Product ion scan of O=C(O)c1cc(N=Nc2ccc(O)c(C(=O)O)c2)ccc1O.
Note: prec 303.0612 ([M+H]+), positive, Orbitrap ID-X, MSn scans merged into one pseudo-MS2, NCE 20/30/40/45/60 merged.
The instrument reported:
62.0150 4 C5H2+
63.0228 10 C5H3+
80.0129 4
81.0334 7
91.0177 65 C6H3O+
119.0127 80 C7H3O2+
126.0463 4
137.0232 9 C7H5O3+
155.0489 6
155.0604 8
165.0293 6 C7H5N2O3+
183.0554 7 C11H7N2O+
211.0502 8 C12H7N2O2+
267.0395 45 C14H7N2O4+
274.0469 5
285.0502 65 C14H9N2O5+
303.0608 100 C14H11N2O6+
